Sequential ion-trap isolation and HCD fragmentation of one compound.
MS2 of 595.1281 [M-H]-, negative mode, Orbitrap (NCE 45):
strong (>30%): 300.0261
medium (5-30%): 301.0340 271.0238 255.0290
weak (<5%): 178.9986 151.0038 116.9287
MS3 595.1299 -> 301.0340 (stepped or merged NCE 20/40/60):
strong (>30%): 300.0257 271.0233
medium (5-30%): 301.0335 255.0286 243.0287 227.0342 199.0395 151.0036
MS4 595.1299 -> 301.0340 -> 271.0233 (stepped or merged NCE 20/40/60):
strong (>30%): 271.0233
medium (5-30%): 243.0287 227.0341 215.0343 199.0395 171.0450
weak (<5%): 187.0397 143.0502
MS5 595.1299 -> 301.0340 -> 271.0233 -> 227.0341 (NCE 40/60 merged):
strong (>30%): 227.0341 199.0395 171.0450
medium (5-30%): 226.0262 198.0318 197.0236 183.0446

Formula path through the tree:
C26H27O16- -(C11H18O9)-> C15H9O7- -(CH2O)-> C14H7O6- -(CO2)-> C13H7O4-
FORMULA	C26H28O16
SMILES	O=c1c(OC2OC(CO)C(O)C(O)C2OC2OCC(O)(CO)C2O)c(-c2ccc(O)c(O)c2)oc2cc(O)cc(O)c12
